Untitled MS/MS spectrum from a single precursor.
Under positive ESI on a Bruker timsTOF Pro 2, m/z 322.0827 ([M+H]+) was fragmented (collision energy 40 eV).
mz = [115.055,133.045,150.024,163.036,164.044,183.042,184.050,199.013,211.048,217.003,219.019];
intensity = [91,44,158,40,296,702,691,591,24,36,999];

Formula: C14H15ClF3NO2
Smiles: CC(O)CNC(=O)C1(c2cc(C(F)(F)F)ccc2Cl)CC1
